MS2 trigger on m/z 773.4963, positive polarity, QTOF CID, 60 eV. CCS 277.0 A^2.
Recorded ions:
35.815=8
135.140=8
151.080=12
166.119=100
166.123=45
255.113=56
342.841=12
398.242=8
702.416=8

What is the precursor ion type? [2M+Na]+
Neutral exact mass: 375.2522
What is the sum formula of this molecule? C21H33N3O3
Formula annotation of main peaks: 398.242 C21H33N3NaO3+, 255.113 C15H15N2O2+, 166.123 C10H16NO+
Elucidated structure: COc1ccccc1N1CCC(NC(=O)N(C)CC2CCCCC2O)CC1
Name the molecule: 1-[(2-hydroxycyclohexyl)methyl]-3-[1-(2-methoxyphenyl)piperidin-4-yl]-1-methylurea
